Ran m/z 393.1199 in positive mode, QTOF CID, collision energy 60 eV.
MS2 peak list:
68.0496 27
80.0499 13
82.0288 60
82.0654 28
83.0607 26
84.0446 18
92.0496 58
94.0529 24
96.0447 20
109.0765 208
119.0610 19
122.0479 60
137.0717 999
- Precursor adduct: [M+H]+
- Give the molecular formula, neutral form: C18H18F2N4O2S
- Key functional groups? amide, benzene ring, pyrazole, thiazole
- Identify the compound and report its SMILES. CCc1nn(C)cc1C(=O)Nc1nc(-c2ccc(OC(F)F)cc2)c(C)s1
